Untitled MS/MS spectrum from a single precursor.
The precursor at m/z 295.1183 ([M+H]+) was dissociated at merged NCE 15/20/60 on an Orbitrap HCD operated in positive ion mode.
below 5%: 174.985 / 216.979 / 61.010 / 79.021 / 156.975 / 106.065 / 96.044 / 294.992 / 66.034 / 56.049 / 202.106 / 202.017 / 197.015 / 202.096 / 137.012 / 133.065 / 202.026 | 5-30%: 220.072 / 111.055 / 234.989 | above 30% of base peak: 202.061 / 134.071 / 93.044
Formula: C16H14N4O2. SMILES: Cc1[nH]n(-c2ccccn2)c(=O)c1C(=O)Nc1ccccc1. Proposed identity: DMT1 blocker 1.
